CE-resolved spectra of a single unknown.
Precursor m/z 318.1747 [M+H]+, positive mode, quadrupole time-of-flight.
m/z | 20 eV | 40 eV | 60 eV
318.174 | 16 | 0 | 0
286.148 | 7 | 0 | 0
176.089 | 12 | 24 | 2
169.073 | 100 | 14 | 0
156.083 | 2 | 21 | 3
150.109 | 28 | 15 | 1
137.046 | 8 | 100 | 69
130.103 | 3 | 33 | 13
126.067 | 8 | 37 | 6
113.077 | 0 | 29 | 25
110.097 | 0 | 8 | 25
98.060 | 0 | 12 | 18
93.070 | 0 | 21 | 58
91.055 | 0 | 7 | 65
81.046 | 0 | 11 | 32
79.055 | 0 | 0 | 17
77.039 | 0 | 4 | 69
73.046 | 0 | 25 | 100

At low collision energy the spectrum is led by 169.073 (C6H9N4O2+); at high energy, 73.046 (C4H6F+) takes over.
Question: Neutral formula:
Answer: C13H21F2N5O2
Question: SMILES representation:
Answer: COCc1nnc(CNC(=O)N2CC(C)C(F)(F)C(C)C2)[nH]1
